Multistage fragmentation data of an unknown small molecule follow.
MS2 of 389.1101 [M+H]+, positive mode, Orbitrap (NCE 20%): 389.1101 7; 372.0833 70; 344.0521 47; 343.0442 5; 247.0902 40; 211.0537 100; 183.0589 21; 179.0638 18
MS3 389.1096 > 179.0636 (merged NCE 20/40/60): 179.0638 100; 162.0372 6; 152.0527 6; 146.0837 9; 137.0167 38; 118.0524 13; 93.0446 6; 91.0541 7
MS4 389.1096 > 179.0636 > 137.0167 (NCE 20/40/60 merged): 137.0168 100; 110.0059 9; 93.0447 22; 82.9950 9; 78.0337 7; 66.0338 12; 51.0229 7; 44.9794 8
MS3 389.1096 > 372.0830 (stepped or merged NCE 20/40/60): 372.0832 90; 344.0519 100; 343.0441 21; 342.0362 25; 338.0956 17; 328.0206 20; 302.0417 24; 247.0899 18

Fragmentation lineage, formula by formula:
C18H21N4O2S2+ -(C9H10N2O2S)-> C9H11N2S+ -(C3H6)-> C6H5N2S+
C18H21N4O2S2+ -(H3N)-> C18H18N3O2S2+
Which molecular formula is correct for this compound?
C18H20N4O2S2
Enter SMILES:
CCC(Sc1nc(=O)cc(C)[nH]1)C(=O)Nc1sc2c(c1C#N)CCCC2
